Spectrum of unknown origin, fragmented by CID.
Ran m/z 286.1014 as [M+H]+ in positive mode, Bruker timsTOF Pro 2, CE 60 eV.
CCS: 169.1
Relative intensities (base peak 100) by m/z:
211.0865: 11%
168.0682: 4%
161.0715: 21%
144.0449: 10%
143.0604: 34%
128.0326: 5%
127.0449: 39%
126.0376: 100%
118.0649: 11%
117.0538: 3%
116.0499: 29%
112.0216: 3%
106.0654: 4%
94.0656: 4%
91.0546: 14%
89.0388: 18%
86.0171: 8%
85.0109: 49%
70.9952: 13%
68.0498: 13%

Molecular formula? C15H15N3OS
What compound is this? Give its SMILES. Cc1ccc2ncn(Cc3sc(C)nc3C)c(=O)c2c1
